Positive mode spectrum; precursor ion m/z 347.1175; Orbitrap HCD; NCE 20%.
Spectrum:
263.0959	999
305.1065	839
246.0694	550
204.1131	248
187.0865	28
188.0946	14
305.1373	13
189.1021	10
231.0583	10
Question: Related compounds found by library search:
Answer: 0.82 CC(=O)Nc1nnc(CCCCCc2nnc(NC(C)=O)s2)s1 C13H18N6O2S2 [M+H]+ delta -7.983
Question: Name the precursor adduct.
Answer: [M+H]+
Question: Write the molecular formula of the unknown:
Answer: C16H18N4O3S
Question: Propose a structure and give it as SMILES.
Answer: CC(=O)NC1=NN(C(C)=O)C2(S1)C(=O)N(C)c1c(C)cc(C)cc12
Question: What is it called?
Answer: N-(4-acetyl-1',5',7'-trimethyl-2'-oxospiro[1,3,4-thiadiazole-5,3'-indole]-2-yl)acetamide
